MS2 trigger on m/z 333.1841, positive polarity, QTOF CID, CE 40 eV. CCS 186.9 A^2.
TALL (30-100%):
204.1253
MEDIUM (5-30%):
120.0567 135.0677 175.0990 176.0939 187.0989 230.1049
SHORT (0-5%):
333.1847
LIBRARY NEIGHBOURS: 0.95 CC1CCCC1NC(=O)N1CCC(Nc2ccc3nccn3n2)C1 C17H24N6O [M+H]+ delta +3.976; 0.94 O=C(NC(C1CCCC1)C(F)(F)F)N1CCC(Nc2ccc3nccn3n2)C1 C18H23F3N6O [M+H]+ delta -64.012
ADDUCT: [M+H]+
FORMULA: C16H21FN6O
PRECURSOR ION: C16H22FN6O+
FRAGMENTS: 230.1049 C11H12N5O+
SMILES: O=C(NC1CCC(F)C1)N1CCC(Nc2ccc3nccn3n2)C1
